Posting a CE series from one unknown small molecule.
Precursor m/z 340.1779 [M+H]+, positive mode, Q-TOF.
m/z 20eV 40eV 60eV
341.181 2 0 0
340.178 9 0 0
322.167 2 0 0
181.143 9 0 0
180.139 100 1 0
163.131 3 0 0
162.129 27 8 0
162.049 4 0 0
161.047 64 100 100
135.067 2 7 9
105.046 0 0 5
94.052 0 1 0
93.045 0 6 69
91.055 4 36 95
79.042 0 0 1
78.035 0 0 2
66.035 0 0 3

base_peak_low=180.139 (C11H18NO+); base_peak_high=161.047 (C7H5N4O+)
1. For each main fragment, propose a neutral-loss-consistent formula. 180.139 C11H18NO+; 162.129 C11H16N+; 161.047 C7H5N4O+; 93.045 C5H5N2+; 91.055 C7H7+
2. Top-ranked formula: C18H21N5O2
3. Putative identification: 1-benzyl-1-(2-hydroxy-2-methylpropyl)-3-{[1,2,4]triazolo[4,3-a]pyridin-3-yl}urea
4. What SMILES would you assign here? CC(C)(O)CN(Cc1ccccc1)C(=O)Nc1nnc2ccccn12
